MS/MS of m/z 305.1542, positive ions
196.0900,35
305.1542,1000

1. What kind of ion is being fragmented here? [M+H]+
2. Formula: C14H20N6S
3. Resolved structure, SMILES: c1(-c2cc(CC(C)C)[nH]n2)nn2c(CC(C)C)nnc2s1
4. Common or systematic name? 3-isobutyl-6-(3-isobutyl-1H-pyrazol-5-yl)[1,2,4]triazolo[3,4-b][1,3,4]thiadiazole
5. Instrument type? Orbitrap ID-X
6. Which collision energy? NCE 20
